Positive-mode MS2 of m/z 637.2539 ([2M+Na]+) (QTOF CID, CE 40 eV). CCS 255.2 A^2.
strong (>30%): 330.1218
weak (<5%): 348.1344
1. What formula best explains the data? C18H17N3O2
